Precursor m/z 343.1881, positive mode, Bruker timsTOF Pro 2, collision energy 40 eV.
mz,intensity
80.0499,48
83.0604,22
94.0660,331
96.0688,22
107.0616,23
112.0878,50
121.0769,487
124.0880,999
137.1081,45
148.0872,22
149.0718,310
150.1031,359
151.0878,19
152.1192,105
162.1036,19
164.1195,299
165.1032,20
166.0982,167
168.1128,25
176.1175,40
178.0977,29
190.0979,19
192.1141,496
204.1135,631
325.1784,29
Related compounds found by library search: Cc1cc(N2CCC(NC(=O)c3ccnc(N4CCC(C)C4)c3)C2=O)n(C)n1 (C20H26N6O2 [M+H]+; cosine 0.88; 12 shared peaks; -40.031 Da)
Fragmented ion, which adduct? [M+H]+
What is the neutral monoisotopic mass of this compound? 342.1804
Formulas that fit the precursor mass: C17H22N6O2 (+1.2 ppm), C12H23ClN10 (+3.7 ppm), C9H27ClN10S (-6.2 ppm), C18H31O2PS (+7.6 ppm); 44 CHNOPSFCl formulas within 10 ppm
What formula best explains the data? C17H22N6O2
The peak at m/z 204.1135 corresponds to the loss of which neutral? C6H9N3O
Inferred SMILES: Cc1cc(N2CCC(NC(=O)c3ccnc(N(C)C)c3)C2=O)n(C)n1
